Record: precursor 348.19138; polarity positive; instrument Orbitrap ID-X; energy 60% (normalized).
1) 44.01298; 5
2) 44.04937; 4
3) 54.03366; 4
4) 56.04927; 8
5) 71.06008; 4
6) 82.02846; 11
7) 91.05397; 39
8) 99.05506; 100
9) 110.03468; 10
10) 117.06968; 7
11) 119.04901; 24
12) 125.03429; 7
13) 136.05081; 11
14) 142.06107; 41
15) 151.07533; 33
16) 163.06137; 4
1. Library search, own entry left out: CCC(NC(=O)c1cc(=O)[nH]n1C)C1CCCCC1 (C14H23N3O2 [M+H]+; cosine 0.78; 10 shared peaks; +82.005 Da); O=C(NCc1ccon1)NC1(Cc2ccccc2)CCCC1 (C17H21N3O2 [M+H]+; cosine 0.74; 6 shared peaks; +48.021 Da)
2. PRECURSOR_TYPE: [M+H]+
3. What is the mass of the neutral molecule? 347.1845
4. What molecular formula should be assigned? C18H25N3O4
5. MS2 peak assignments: 151.07533 C9H11O2+; 142.06107 C5H8N3O2+; 136.05081 C6H6N3O+; 119.04901 C8H7O+; 110.03468 C4H4N3O+; 99.05506 C4H7N2O+; 91.05397 C7H7+; 82.02846 C4H4NO+
6. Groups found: amide, methoxy, benzene ring, pyrazole
7. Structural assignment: CCCCOc1ccc(C(C)NC(=O)c2cc(=O)[nH]n2C)cc1OC
